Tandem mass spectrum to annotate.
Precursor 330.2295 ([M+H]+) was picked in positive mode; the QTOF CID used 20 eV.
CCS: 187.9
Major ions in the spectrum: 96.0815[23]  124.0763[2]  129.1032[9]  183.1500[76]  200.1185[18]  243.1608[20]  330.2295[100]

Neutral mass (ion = [M+H]+): 330.2295 - 1.0073 = 329.2222 Da.
Filtering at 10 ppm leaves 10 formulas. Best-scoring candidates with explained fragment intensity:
C15H28FN5O2 -1.5 ppm, 74%
C18H27N5O +2.0 ppm, 100%
C16H32N3O2P -3.0 ppm, 88%
C17H32ClN3O -3.5 ppm, 88%
C15H31N5OS -8.2 ppm, 74%
Taking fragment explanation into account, C18H27N5O ranks highest (+2.0 ppm; RDBE 8).
So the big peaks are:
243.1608 C14H19N4+, loss of C4H9NO
200.1185 C12H14N3+, loss of C6H14N2O
183.1500 C10H19N2O+, loss of C8H9N3
129.1032 C6H13N2O+, loss of C12H15N3
96.0815 C6H10N+, loss of C12H18N4O
Substructure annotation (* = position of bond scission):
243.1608 *CN1CCC(Nc2nc(C)cc(C)c2C#N)CC1
183.1500 *C1CCN(CC(=O)NCCC)CC1
96.0815 *CN1CCC(*)CC1
The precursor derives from 2-{4-[(3-cyano-4,6-dimethylpyridin-2-yl)amino]piperidin-1-yl}-N-propylacetamide (C18H27N5O), SMILES CCCNC(=O)CN1CCC(Nc2nc(C)cc(C)c2C#N)CC1.
